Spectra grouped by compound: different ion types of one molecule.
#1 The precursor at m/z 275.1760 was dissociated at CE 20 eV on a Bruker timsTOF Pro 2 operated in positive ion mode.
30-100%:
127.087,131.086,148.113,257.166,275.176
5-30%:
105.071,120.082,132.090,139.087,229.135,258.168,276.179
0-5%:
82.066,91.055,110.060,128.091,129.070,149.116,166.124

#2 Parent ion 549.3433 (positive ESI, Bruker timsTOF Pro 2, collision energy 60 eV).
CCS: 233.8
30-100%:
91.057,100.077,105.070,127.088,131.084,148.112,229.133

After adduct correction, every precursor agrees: 274.1687 from 275.1760 as [M+H]+, 274.1680 from 549.3433 as [2M+H]+.
- Formula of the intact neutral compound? C16H22N2O2
- Product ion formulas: from the [M+H]+ precursor, 257.166 C16H21N2O+; 148.113 C10H14N+; 139.087 C7H11N2O+; 131.086 C10H11+; 127.087 C6H11N2O+
- Write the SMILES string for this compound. CC(C)(C#N)CC(=O)NCC(CCO)c1ccccc1
